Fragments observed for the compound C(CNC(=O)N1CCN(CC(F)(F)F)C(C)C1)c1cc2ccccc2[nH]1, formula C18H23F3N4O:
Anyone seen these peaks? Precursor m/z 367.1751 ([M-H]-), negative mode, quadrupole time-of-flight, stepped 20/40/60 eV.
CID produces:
mz=129.0581 | rel=10; mz=130.0663 | rel=68; mz=185.0722 | rel=100; mz=367.1756 | rel=81
Ion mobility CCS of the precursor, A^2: 182.6
